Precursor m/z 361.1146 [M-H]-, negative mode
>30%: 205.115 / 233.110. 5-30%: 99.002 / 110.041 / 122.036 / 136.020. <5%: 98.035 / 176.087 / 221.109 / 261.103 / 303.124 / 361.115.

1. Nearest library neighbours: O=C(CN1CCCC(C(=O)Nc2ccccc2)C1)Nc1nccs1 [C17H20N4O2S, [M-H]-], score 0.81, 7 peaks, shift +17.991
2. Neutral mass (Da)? 362.1213
3. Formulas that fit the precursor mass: C17H19FN4O2S (+1.7 ppm), C20H18N4OS (+4.8 ppm), C12H19F5N4OS (+5.3 ppm), C17H14N8O2 (-5.8 ppm), C13H20F5N2O2P (+10.0 ppm); 108 CHNOPSFCl formulas within 10 ppm
4. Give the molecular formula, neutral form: C17H19FN4O2S
5. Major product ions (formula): 233.110 C13H14FN2O-; 205.115 C12H14FN2-; 136.020 C7H3FNO-; 110.041 C6H5FN-; 99.002 C3H3N2S-
6. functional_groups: amide, tertiary amine, benzene ring, piperidine, thiazole, aryl fluoride
7. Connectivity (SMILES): O=C(CN1CCC(C(=O)Nc2ccc(F)cc2)CC1)Nc1nccs1
8. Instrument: Bruker timsTOF Pro 2
9. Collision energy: 40 eV
10. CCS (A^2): 180.8
